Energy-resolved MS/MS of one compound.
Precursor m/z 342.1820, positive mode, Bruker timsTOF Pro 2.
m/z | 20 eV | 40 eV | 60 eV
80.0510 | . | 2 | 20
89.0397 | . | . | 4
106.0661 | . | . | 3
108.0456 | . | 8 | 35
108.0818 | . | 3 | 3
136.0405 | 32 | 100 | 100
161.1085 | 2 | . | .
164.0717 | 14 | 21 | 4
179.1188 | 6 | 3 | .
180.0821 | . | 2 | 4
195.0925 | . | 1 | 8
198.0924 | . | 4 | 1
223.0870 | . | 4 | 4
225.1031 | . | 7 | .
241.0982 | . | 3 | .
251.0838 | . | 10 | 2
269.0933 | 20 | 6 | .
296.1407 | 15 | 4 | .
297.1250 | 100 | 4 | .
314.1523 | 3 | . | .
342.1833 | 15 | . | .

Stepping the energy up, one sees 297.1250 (C17H17N2O3+) lose its lead to 136.0405 (C7H6NO2+).
Question: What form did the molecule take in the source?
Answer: [M+H]+
Question: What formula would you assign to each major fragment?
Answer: 297.1250 C17H17N2O3+; 296.1407 C17H18N3O2+; 269.0933 C15H13N2O3+; 251.0838 C15H11N2O2+; 164.0717 C9H10NO2+; 136.0405 C7H6NO2+; 108.0456 C6H6NO+; 80.0510 C5H6N+
Question: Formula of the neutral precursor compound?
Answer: C19H23N3O3
Question: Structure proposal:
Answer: CCNC(=O)c1ccc(C)c(NC(=O)c2ccc(C)nc2OCC)c1
